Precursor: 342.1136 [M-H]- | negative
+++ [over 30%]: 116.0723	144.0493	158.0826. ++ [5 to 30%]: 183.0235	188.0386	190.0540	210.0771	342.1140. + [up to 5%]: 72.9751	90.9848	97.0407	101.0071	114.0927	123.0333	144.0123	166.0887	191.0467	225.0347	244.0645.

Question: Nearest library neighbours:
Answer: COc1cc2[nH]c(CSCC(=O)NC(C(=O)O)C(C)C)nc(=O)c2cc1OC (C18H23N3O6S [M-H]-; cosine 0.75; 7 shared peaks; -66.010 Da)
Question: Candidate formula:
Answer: C14H21N3O5S
Question: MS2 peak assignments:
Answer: 225.0347 C9H9N2O3S-, 190.0540 C7H12NO3S-, 188.0386 C7H10NO3S-, 183.0235 C7H7N2O2S-, 158.0826 C7H12NO3-, 144.0493 C6H10NOS-, 116.0723 C5H10NO2-, 72.9751 C2HOS-
Question: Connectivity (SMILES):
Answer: Cc1cc(NC(=O)C(C)SCC(=O)NC(C(=O)O)C(C)C)no1
Question: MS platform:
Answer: Bruker timsTOF Pro 2
Question: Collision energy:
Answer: 20/40/60 eV combined
Question: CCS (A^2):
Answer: 181.4
